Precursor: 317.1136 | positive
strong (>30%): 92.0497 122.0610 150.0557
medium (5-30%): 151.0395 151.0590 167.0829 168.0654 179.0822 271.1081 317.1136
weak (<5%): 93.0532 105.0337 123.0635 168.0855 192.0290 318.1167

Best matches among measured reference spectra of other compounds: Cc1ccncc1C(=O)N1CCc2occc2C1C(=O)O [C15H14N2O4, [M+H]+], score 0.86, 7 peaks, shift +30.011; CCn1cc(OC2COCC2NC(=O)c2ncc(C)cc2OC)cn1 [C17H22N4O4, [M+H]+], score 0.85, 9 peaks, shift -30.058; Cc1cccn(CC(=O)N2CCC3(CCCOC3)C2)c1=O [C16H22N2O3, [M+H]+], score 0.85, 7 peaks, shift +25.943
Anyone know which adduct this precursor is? [M+H]+
Formula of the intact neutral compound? C16H16N2O5
Calculated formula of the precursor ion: C16H17N2O5+
Count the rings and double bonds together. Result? 10
Best-matching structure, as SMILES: COc1cc(C)cnc1C(=O)N1CCc2occc2C1C(=O)O
Instrument: Bruker timsTOF Pro 2
CE: 20/40/60 eV combined
CCS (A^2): 170.1
